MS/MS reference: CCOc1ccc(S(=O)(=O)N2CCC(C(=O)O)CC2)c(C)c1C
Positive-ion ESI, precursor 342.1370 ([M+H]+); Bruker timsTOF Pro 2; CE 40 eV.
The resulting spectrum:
high, 30-100%: m/z 105.071 [C8H9+] 121.102 [C9H13+] 149.097 [C10H13O+]
mid, 5-30%: m/z 137.060 93.070 [C7H9+] 91.055 [C7H7+] 120.058 [C8H8O+] 134.073 [C9H10O+]
Collision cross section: 176.6
